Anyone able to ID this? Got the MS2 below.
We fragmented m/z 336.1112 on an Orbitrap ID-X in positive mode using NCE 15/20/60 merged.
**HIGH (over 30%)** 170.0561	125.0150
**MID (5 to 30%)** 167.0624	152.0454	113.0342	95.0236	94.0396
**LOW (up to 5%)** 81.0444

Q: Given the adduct [M+H]+, what is the neutral mass? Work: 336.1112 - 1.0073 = 335.1039 Da.
34 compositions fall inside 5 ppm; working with C16H18ClN3O3 (+0.8 ppm; RDBE 9).
Peak-by-peak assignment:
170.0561 C6H8N3O3+, loss of C10H11Cl
167.0624 C10H12Cl+, loss of C6H7N3O3
125.0150 C7H6Cl+, loss of C9H13N3O3; chlorobenzyl
95.0236 C4H3N2O+, loss of C12H16ClNO2
94.0396 C4H4N3+, loss of C12H15ClO3
Parts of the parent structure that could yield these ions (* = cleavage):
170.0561 *NC(=O)Cn1ccc(C(=O)O)n1
167.0624 *C(C)(C)Cc1ccccc1Cl
125.0150 *Cc1ccccc1Cl
95.0236 *C(=O)c1ccn(*)n1
Match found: C16H18ClN3O3 / CC(C)(Cc1ccccc1Cl)NC(=O)Cn1ccc(C(=O)O)n1
